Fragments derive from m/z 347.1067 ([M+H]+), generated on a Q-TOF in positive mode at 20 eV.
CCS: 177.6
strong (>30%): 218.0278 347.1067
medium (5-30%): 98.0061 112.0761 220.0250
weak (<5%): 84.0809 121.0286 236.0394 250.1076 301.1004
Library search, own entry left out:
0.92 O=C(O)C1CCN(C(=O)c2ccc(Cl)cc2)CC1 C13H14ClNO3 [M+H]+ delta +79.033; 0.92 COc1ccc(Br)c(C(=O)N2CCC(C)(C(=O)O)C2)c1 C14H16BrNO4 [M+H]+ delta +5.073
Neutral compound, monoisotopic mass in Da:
346.0987
What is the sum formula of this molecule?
C17H18N2O4S
Name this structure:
3-methyl-1-{3-[(1,3-thiazol-4-yl)methoxy]benzoyl}pyrrolidine-3-carboxylic acid
What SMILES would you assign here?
CC1(C(=O)O)CCN(C(=O)c2cccc(OCc3cscn3)c2)C1
